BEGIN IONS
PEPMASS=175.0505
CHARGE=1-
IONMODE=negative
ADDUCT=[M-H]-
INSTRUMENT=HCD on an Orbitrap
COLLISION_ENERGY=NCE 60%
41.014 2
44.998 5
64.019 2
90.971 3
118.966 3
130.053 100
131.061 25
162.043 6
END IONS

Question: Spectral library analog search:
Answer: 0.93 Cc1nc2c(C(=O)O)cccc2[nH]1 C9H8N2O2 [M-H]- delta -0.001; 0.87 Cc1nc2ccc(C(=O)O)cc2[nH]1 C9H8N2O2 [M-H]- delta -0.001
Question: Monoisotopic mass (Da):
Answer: 176.0586
Question: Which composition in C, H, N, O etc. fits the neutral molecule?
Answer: C9H8N2O2
Question: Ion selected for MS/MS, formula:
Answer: C9H7N2O2-
Question: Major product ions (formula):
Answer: 131.061 C8H7N2-, 130.053 C8H6N2-, 44.998 CHO2-
Question: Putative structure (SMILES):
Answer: C(C(=O)O)c1ccc2nc[nH]c2c1
